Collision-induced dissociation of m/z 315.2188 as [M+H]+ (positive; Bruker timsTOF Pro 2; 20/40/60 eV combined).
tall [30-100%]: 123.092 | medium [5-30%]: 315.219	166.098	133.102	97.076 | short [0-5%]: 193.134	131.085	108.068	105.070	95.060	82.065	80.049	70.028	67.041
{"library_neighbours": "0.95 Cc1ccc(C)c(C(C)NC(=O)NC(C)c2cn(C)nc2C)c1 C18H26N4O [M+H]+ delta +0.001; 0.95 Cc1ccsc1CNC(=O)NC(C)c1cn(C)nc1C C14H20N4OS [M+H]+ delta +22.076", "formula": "C18H26N4O", "precursor_ion": "C18H27N4O+", "fragments": "166.098 C8H12N3O+, 123.092 C7H11N2+, 97.076 C5H9N2+", "smiles": "Cc1cc(C)cc(C(C)NC(=O)NC(C)c2cn(C)nc2C)c1"}
